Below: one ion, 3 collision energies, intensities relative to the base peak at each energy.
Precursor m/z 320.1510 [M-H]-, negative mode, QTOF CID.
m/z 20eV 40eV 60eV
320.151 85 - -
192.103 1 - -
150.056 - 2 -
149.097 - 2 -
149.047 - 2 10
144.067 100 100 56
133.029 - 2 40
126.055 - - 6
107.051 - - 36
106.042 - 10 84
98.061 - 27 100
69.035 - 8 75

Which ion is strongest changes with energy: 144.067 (C6H10NO3-) at the low end, 98.061 (C5H8NO-) at the high end.
Q: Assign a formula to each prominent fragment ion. 144.067 C6H10NO3-, 133.029 C8H5O2-, 107.051 C7H7O-, 106.042 C7H6O-, 98.061 C5H8NO-, 69.035 C4H5O-. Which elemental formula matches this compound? C17H23NO5. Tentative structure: N1(C(=O)Cc2ccccc2OC(C)C)CCC(O)(C(=O)O)CC1.
